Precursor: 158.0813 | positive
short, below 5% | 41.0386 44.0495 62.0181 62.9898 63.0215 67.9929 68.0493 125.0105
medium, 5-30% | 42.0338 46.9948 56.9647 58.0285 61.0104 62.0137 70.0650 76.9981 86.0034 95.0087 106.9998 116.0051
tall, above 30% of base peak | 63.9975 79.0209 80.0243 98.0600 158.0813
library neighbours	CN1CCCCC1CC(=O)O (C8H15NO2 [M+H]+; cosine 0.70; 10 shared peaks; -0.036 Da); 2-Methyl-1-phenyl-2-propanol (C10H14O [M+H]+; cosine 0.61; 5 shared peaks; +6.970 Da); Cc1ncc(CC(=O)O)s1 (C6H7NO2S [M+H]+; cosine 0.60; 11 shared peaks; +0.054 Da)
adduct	[M+H]+
formula	C7H11NO3
neutral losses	C2H4O2 (acetic acid) to 98.0600
smiles	OC(=O)CC1CCC(=O)N1C
name	2-(1-methyl-5-oxopyrrolidin-2-yl)acetic acid
instrument	Orbitrap ID-X, MSn scans merged into one pseudo-MS2
collision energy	merged NCE 20/30/40/60
